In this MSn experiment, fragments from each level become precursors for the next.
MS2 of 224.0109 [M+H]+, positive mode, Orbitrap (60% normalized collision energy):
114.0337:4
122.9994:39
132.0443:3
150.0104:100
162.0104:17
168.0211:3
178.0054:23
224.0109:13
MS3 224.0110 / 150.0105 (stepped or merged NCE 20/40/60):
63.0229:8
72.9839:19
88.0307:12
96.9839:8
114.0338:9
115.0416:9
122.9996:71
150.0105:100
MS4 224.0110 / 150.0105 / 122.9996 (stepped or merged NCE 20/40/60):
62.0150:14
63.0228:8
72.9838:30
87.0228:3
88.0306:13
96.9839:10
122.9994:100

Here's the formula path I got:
C10H7ClNO3+, minus C2H2O3 gives C8H5ClN+, minus CHN gives C7H4Cl+
{"formula": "C10H6ClNO3", "smiles": "O=C(O)c1c[nH]c2ccc(Cl)cc2c1=O"}
